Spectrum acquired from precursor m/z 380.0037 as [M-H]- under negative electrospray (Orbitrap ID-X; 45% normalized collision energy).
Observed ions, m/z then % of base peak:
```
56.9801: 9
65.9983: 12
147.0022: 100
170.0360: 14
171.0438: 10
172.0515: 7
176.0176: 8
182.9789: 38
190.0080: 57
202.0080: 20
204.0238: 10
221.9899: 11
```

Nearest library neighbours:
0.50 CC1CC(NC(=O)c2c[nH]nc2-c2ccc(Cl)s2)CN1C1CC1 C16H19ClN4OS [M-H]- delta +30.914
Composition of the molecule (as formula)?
C16H13Cl2N3O2S
Top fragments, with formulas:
190.0080 C8H4N3OS-, 182.9789 C7H4ClN2S-, 147.0022 C7H3N2S-
Proposed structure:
O=C(NCC(O)c1cccc(Cl)c1)c1cn[nH]c1-c1ccc(Cl)s1
